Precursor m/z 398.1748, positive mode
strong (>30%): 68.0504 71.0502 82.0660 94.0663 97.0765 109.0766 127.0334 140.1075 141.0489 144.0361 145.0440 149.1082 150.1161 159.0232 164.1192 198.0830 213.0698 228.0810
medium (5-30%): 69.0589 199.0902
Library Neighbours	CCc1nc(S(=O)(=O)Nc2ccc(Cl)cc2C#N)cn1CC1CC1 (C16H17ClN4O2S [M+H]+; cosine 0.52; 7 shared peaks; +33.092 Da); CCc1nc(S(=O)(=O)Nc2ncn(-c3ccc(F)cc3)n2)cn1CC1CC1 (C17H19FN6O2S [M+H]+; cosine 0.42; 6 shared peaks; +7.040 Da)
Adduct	[M+H]+
Neutral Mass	397.1671
Candidate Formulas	C18H27N3O5S (+1.0 ppm), C15H26ClF2N5O3 (-4.3 ppm), C22H19N7O (+6.1 ppm), C13H25F2N7O3S (-8.2 ppm); 103 CHNOPSFCl formulas within 10 ppm
Formula	C18H27N3O5S
Fragments	150.1161 C9H14N2+; 149.1082 C9H13N2+; 145.0440 C5H9N2OS+
Smiles	CCc1nc(S(=O)(=O)N2CCC(C3CCCO3)C2C(=O)O)cn1CC1CC1
Instrument	Bruker timsTOF Pro 2
Collision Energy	60 eV
Ccs	194.2
